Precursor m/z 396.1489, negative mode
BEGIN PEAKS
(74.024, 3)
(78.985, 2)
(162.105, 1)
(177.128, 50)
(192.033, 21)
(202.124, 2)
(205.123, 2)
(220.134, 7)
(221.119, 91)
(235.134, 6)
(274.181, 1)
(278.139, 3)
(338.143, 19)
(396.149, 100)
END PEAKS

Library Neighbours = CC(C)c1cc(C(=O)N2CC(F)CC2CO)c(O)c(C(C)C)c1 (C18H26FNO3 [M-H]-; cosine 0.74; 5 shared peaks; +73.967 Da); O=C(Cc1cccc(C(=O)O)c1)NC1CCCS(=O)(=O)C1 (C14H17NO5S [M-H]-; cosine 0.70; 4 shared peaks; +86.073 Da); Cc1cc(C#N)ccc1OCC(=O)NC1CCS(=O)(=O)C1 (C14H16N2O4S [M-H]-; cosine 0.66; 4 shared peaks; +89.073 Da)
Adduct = [M-H]-
Candidate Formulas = C19H27NO6S (+0.7 ppm), C20H23N5O2S (-2.7 ppm), C20H29ClNO3P (-3.0 ppm), C11H23F4N5O6 (-5.7 ppm), C13H25FN5O6P (+8.9 ppm); 104 CHNOPSFCl formulas within 10 ppm
Formula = C19H27NO6S
Smiles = CC(C)c1cc(C(=O)OCC(=O)NC2CCS(=O)(=O)C2)c(O)c(C(C)C)c1
Instrument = Bruker timsTOF Pro 2
Collision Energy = stepped 20/40/60 eV
Ccs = 197.4
